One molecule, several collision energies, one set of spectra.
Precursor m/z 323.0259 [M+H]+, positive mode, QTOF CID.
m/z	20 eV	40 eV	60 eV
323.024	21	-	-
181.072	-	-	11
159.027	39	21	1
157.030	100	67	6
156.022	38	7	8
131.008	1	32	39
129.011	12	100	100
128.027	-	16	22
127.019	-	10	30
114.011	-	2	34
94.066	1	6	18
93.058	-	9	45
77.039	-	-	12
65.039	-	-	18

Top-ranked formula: C14H11ClN2O3S
Structure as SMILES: COc1ccc(Cl)c(NS(=O)(=O)c2ccccc2C#N)c1
Molecule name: N-(2-chloro-5-methoxyphenyl)-2-cyanobenzene-1-sulfonamide
